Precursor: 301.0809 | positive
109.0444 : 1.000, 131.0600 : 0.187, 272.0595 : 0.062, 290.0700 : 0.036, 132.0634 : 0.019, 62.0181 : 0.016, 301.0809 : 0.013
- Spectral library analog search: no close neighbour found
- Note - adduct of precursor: [M+H]+
- Exact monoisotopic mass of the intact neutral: 300.0733
- Possible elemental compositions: C10H12F4N2O4 (+1.0 ppm), C16H13FN2OS (+1.2 ppm), C9H21N2O3PS2 (+1.7 ppm), C14H15F2O3P (+3.1 ppm); 24 CHNOPSFCl formulas within 5 ppm
- Write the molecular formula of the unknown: C16H13FN2OS
- Hallmark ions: 109.0444 = fluorobenzyl
- Assigned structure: Cn1c(SCc2ccccc2F)nc2ccccc2c1=O
- Best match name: 2-[(2-fluorobenzyl)sulfanyl]-3-methyl-4(3H)-quinazolinone
- Instrument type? Orbitrap ID-X
- Collision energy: 30% (normalized)
